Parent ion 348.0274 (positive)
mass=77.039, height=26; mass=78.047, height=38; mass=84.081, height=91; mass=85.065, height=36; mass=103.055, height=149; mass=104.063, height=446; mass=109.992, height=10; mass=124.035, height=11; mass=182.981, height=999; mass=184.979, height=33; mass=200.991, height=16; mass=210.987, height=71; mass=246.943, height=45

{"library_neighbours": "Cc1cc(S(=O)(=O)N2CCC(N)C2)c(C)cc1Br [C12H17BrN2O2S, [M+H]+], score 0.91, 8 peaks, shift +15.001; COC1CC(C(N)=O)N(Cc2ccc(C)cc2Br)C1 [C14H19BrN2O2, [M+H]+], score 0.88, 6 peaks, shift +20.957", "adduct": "[M+H]+", "formula": "C13H18BrNO3S", "diagnostic_ions": "77.039 = phenyl", "smiles": "Cc1cc(S(=O)(=O)NCC2CCCO2)c(C)cc1Br", "name": "4-bromo-2,5-dimethyl-N-{[(2R)-oxolan-2-yl]methyl}benzene-1-sulfonamide", "instrument": "Bruker timsTOF Pro 2", "collision_energy": "40 eV", "ccs": "169.1"}
